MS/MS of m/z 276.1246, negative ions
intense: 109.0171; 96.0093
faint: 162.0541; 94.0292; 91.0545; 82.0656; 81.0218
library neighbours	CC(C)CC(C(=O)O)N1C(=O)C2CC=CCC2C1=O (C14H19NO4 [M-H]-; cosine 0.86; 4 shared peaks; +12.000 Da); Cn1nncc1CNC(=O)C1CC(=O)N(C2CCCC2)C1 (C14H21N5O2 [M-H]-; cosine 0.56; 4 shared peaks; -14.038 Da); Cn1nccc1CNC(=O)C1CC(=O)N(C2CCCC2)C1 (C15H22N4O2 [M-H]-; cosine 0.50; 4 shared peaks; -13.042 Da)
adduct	[M-H]-
formula	C15H19NO4
groups	carboxylic acid, imide
name	2-{3,5-dioxo-4-azatricyclo[5.2.1.0,2,6]dec-8-en-4-yl}-4-methylpentanoic acid
smiles	CC(C)CC(C(=O)O)N1C(=O)C2C3C=CC(C3)C2C1=O
instrument	Bruker timsTOF Pro 2
collision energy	60 eV
ccs	167.0
